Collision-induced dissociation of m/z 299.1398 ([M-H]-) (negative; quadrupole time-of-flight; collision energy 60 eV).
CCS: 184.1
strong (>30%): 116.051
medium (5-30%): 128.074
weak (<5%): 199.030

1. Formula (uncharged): C17H20N2O3
2. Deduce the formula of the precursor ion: C17H19N2O3-
3. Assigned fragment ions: 116.051 C8H6N-
4. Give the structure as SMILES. O=C(CCn1ccc2ccccc21)NC1CCC(C(=O)O)C1
5. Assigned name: 3-[3-(1H-indol-1-yl)propanamido]cyclopentane-1-carboxylic acid
